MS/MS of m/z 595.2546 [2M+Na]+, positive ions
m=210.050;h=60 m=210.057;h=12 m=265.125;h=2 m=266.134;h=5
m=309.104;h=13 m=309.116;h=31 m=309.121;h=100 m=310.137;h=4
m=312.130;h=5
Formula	C16H18N2O3
Precursor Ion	C32H36N4NaO6+
Smiles	CCCN(CC(=O)O)C(=O)c1cccc2ccc(C)nc12
Instrument	Bruker timsTOF Pro 2
Collision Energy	40 eV
Ccs	236.3
